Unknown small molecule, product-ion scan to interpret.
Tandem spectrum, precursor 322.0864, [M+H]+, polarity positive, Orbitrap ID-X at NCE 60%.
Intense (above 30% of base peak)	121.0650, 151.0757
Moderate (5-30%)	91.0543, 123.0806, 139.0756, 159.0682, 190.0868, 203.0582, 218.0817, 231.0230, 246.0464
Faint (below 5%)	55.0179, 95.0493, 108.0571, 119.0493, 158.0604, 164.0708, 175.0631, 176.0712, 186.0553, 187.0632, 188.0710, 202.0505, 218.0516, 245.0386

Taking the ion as [M+H]+, the neutral mass is 322.0864 - 1.0073 = 321.0791 Da.
Of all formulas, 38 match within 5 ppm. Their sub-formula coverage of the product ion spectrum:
C22H11NO2 +0.5 ppm, 95%
C14H12F5NO2 +0.9 ppm, 94%
C12H9F2N7O2 +1.7 ppm, 95%
C9H10F3N7O3 -1.9 ppm, 89%
C14H15N3O4S +2.5 ppm, 100%
C14H15N3O4S accounts for m/z 218.0516 as C11H10N2OS+, something the runner-up C22H11NO2 cannot do.
Going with C14H15N3O4S here - most fragments fit it, +2.5 ppm off, RDBE 9.
Candidate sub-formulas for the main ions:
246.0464 C12H10N2O2S+, loss of C2H6NO2
231.0230 C11H7N2O2S+, loss of C3H9NO2
139.0756 C8H11O2+, loss of C6H5N3O2S
121.0650 C8H9O+, loss of C6H7N3O3S
91.0543 C7H7+, loss of C7H9N3O4S
Identify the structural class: Pyrimidines and pyrimidine derivatives
The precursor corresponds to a C14H15N3O4S species with structure COc1ccc(OC)c(-c2cc(=O)[nH]c(=S)n2CC(N)=O)c1.
